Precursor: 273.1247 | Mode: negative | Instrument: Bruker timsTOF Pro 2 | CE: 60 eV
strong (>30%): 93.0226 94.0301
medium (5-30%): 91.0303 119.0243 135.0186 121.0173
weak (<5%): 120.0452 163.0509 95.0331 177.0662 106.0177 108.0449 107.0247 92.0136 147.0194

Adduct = [M-H]-
Formula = C15H18N2O3
Groups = amide; phenol; pyridine; furan
Smiles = Cc1ccc(CN(C(=O)c2ccc(O)nc2)C(C)C)o1
